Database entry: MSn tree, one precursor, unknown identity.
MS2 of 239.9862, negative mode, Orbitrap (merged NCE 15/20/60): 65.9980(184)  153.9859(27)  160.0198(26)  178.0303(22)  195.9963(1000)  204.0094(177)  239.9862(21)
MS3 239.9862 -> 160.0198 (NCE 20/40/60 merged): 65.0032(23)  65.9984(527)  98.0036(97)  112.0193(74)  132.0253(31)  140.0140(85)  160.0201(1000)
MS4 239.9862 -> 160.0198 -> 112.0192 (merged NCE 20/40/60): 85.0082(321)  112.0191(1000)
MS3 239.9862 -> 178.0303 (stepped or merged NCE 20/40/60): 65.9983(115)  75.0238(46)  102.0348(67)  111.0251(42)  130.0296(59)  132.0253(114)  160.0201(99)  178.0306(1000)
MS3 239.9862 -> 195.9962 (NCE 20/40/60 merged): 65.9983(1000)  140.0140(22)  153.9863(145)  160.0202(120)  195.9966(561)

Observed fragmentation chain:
C10H4ClFNO3- -(CHClO2)-> C9H3FNO- -(CHFO)-> C8H2N-
C10H4ClFNO3- -(CO2)-> C9H4ClFNO-
ADDUCT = [M-H]-
FORMULA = C10H5ClFNO3
SMILES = O=C(O)c1cnoc1-c1ccc(F)cc1Cl
